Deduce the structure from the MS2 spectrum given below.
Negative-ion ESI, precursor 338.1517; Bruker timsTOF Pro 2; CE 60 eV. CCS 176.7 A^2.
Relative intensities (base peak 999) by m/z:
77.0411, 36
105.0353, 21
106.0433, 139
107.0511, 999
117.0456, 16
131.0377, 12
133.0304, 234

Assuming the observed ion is [M-H]-, M is 338.1517 + 1.0073 = 339.1590 Da.
At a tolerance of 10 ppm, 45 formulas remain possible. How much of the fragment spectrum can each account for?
C12H21N9OS 0.0 ppm, 100%
C16H22FN3O4 -1.4 ppm, 100%
C19H21N3O3 +2.0 ppm, 100%
C17H26NO4P -2.9 ppm, 100%
C14H22ClN7O +4.5 ppm, 100%
Result: C19H21N3O3 (+2.0 ppm, RDBE 11). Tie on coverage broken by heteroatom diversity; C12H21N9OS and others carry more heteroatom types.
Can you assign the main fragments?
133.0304 C8H5O2-, loss of C11H15N3O
107.0511 C7H7O-, loss of C12H13N3O2
77.0411 C6H5-, loss of C13H15N3O3
It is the C19H21N3O3 compound drawn as c1(N2CCC(NC(=O)Cc3ccccc3O)C2)ccccc1C(N)=O.
Similar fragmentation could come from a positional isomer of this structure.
